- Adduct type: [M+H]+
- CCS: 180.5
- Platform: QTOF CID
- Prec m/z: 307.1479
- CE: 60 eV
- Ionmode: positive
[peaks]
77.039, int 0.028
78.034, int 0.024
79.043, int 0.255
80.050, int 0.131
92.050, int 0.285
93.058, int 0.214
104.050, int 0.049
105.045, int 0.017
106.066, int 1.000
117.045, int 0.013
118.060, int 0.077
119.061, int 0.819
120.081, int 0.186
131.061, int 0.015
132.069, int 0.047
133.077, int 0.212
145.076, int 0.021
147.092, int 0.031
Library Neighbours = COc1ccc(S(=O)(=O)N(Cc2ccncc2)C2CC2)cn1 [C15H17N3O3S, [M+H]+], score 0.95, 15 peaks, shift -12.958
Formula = C16H22N2O2S
Fragments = 133.077 C8H9N2+, 119.061 C7H7N2+, 93.058 C6H7N+, 92.050 C6H6N+, 79.043 C5H5N+
Rdbe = 7
Smiles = O=S(=O)(CC1CC2(CC2)C1)N(Cc1ccncc1)C1CC1
Name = N-cyclopropyl-N-[(pyridin-4-yl)methyl]-1-{spiro[2.3]hexan-5-yl}methanesulfonamide
